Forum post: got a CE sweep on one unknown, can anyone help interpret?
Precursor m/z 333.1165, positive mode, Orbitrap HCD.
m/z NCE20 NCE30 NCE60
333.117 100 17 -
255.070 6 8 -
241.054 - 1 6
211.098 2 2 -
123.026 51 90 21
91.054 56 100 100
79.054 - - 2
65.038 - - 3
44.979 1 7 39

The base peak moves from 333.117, C19H17N4S+, at the lowest energy to 91.054, C7H7+, at the highest.
Adduct	[M+H]+
Fragments	91.054 C7H7+
Formula	C19H16N4S
Smiles	Cn1nc(-c2ccccc2)c2c(=S)n(Cc3ccccc3)ncc21
